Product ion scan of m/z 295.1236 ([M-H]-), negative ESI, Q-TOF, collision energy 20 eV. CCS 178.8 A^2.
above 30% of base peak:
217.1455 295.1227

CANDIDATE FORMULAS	C13H20N4O2S (+0.6 ppm), C13H17F5N2 (-1.1 ppm), C21H16N2 (-1.6 ppm), C20H21Cl (-7.8 ppm), C9H20N4O7 (-7.8 ppm); 28 CHNOPSFCl formulas within 10 ppm
FORMULA	C13H20N4O2S
SMILES	CS(=O)(=O)N1CC(c2nc(C3CC3)n[nH]2)C(C2CC2)C1
